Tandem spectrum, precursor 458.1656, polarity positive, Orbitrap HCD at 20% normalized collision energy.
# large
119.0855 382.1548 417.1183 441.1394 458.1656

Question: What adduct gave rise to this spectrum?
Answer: [M+H]+
Question: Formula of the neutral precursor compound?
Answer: C25H23N5O2S
Question: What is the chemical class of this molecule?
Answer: N-alkylindoles
Question: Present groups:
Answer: imide, thioether, benzene ring, indole
Question: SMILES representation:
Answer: Cn1cc(C2=C(c3cn(CCCSC(=N)N)c4ccccc34)C(=O)NC2=O)c2ccccc21
Question: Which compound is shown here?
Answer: bisindolylmaleimide IX
